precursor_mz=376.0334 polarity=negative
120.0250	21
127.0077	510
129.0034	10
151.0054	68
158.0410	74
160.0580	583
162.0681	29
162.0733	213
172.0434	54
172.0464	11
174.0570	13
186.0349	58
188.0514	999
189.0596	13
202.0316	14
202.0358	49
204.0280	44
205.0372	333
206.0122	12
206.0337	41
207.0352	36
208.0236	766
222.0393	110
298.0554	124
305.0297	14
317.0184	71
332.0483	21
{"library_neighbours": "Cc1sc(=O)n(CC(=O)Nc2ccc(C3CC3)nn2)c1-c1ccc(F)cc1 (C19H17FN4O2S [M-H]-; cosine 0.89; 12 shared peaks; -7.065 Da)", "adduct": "[M-H]-", "neutral_mass": "377.0401", "formula": "C17H13ClFN3O2S", "smiles": "c1(NC(=O)Cn2c(-c3ccc(F)cc3)c(C)sc2=O)ccc(Cl)cn1", "instrument": "Bruker timsTOF Pro 2", "collision_energy": "40 eV", "ccs": "184.3"}
